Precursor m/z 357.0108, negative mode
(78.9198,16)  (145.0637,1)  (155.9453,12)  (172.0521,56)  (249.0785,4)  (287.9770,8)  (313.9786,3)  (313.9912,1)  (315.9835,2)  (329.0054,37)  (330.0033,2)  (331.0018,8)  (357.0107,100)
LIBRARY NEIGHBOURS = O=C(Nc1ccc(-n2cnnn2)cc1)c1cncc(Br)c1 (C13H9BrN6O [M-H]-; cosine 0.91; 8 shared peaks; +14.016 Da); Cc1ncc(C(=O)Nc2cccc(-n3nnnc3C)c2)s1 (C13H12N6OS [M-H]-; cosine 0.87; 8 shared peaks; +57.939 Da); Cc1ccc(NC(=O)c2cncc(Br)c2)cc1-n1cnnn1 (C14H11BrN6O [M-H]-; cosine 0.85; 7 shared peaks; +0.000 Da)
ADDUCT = [M-H]-
FORMULA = C14H11BrN6O
PRECURSOR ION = C14H10BrN6O-
FRAGMENTS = 155.9453 C5H3BrN-, 78.9198 Br-
DIAGNOSTIC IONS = 78.9198 = bromide
SMILES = Cc1nnnn1-c1cccc(NC(=O)c2cncc(Br)c2)c1
INSTRUMENT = Bruker timsTOF Pro 2
COLLISION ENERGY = 20 eV
CCS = 175.2
